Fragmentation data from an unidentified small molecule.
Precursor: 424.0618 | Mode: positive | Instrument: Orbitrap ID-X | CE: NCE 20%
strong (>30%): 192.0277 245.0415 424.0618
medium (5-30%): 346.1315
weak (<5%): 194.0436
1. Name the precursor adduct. [M+H]+
2. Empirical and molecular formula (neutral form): C18H18FN3O2S3
3. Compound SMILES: O=S(=O)(c1cccs1)N1CCN(Cc2nc(-c3ccc(F)cc3)cs2)CC1
